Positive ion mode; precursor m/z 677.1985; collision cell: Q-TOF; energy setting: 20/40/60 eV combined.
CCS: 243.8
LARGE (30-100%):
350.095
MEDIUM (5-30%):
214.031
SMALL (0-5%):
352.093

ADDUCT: [2M+Na]+
FORMULA: C17H17N3O2S
